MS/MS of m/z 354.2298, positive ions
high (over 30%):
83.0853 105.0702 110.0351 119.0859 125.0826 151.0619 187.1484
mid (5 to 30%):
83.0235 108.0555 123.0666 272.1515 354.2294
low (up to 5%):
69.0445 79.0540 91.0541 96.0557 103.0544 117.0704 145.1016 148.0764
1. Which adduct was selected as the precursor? [M+H]+
2. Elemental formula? C20H27N5O
3. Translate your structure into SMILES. O=C(NCCc1ccc(C2CCCCC2)cc1)N1CCn2ncnc2C1
4. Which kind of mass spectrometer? Bruker timsTOF Pro 2
5. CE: 40 eV
6. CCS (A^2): 187.4
